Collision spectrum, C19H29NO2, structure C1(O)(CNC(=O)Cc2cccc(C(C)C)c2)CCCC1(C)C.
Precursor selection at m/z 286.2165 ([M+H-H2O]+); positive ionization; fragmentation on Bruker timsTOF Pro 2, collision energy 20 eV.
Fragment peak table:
109.102 Th / 2 | 126.128 Th / 10 | 133.102 Th / 15 | 148.076 Th / 100 | 162.128 Th / 25 |
190.123 Th / 4 | 286.217 Th / 26
